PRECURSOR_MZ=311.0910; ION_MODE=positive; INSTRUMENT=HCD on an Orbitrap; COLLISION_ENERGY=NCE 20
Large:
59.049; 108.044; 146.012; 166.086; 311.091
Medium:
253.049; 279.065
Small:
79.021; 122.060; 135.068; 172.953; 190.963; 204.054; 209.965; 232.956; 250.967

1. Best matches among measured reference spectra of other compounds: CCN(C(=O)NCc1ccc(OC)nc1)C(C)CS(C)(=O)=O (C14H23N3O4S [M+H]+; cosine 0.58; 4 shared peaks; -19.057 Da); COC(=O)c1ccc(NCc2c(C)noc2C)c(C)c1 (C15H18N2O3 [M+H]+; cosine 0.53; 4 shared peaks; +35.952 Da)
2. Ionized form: [M+H]+
3. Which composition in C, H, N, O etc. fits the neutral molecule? C13H15ClN4O3
4. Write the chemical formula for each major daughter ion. 279.065 C12H12ClN4O2+, 166.086 C9H12NO2+, 146.012 C4H5ClN3O+, 108.044 C6H6NO+, 59.049 C3H7O+
5. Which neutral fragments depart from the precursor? CH4O (methanol) to 279.065
6. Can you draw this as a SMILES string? COCCOc1ccc(CNc2cn[nH]c(=O)c2Cl)cn1
